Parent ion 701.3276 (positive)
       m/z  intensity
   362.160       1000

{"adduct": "[2M+Na]+", "formula": "C18H21N5O2", "precursor_ion": "C36H42N10NaO4+", "instrument": "Bruker timsTOF Pro 2", "collision_energy": "20 eV", "ccs": "258.8"}
